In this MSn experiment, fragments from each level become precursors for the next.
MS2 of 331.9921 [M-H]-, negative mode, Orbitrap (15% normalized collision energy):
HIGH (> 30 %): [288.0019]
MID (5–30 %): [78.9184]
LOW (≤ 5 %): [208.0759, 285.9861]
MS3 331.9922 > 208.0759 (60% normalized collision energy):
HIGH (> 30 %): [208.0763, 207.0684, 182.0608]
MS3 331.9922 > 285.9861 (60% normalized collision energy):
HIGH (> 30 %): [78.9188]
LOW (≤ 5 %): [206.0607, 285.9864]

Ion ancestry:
C15H11BrNO3- -(CHBrO2)-> C14H10NO-
C15H11BrNO3- -(CH2O2)-> C14H9BrNO-
- Formula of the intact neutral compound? C15H12BrNO3
- Structure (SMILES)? Nc1c(CC(=O)O)cccc1C(=O)c1ccc(Br)cc1
- Any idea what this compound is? Bromfenac
